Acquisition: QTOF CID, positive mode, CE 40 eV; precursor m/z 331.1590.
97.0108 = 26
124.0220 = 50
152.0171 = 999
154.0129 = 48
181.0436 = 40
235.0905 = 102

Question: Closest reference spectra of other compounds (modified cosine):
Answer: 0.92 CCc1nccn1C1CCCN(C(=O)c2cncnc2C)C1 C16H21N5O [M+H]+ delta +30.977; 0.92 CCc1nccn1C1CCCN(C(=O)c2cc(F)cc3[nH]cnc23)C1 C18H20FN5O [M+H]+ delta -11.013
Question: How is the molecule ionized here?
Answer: [M+H]+
Question: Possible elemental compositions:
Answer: C17H22N4OS (+0.9 ppm), C11H24F2N4O3S (-6.0 ppm), C17H27FOS2 (+9.0 ppm); 45 CHNOPSFCl formulas within 10 ppm
Question: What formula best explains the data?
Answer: C17H22N4OS
Question: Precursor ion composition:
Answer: C17H23N4OS+
Question: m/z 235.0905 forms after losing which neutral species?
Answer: C5H8N2
Question: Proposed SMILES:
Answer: Cc1cc(C)n(C2CCCN(C(=O)c3csc(C4CC4)n3)C2)n1
